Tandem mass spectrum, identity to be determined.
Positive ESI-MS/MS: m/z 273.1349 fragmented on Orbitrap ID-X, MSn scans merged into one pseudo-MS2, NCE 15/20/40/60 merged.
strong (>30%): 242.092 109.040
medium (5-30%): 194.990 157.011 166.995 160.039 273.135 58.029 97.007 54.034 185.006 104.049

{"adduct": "[M+H]+", "neutral_mass": "272.1273", "formula": "C14H16N4O2", "smiles": "CNC(=O)c1ccc(C)c(NC(=O)c2ccnn2C)c1", "name": "1-methyl-N-[2-methyl-5-(methylcarbamoyl)phenyl]-1H-pyrazole-5-carboxamide"}
